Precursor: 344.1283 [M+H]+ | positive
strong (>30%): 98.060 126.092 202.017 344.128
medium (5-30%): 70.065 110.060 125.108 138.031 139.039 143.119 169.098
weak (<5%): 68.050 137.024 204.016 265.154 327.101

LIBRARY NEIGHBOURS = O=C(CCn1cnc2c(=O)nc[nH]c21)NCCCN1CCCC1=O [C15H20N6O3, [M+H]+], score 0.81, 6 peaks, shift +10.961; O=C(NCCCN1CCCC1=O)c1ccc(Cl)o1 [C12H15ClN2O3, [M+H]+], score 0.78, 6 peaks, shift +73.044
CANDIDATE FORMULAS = C14H21N3O5S (+2.4 ppm), C14H21F4NO2S (-5.5 ppm), C14H28Cl2NO2P (-7.1 ppm), C10H14F5N7O (+8.8 ppm), C10H23FN5O3PS (-9.6 ppm); 68 CHNOPSFCl formulas within 10 ppm
FORMULA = C14H21N3O5S
FRAGMENTS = 202.017 C7H8NO4S+, 143.119 C7H15N2O+, 126.092 C7H12NO+, 110.060 C6H8NO+, 98.060 C5H8NO+
SMILES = Cc1oc(C)c(S(N)(=O)=O)c1C(=O)NCCCN1CCCC1=O
INSTRUMENT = Bruker timsTOF Pro 2
COLLISION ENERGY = stepped 20/40/60 eV
CCS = 176.2
